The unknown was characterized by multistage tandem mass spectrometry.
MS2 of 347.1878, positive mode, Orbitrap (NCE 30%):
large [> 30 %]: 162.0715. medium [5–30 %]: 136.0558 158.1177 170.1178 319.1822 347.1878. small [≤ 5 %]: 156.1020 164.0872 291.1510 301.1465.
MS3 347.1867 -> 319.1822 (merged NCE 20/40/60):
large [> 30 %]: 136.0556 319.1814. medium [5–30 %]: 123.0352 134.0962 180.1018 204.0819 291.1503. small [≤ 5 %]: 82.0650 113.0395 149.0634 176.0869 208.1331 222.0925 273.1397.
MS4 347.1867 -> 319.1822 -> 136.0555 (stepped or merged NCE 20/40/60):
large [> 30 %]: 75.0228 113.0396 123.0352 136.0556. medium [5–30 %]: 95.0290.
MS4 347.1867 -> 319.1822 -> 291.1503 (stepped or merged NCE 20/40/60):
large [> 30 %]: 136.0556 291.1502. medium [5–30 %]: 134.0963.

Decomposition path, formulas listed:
C18H24FN4O2+ -(N2)-> C18H24FN2O2+ -(C2H4)-> C16H20FN2O2+
Adduct	[M+H]+
Formula	C18H23FN4O2
Smiles	CCOC(=O)C1CCN(Cc2nnn(-c3ccc(F)cc3)c2C)CC1
Name	ETHYL 1-{[1-(4-FLUOROPHENYL)-5-METHYL-1H-1,2,3-TRIAZOL-4-YL]METHYL}PIPERIDINE-4-CARBOXYLATE
